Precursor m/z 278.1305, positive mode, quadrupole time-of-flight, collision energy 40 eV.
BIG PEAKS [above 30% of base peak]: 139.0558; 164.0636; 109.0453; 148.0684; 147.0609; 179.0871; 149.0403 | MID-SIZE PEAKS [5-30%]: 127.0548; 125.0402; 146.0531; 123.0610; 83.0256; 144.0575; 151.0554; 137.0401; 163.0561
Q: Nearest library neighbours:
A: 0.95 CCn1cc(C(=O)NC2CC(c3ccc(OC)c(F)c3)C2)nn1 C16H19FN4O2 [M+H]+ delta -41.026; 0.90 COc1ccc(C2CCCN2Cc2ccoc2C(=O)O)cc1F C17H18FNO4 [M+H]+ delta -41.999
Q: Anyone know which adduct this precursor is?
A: [M+H]+
Q: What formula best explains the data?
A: C14H16FN3O2
Q: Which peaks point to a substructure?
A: 109.0453 = fluorobenzyl
Q: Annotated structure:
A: COc1ccc(C2CCCN2c2nnc(C)o2)cc1F
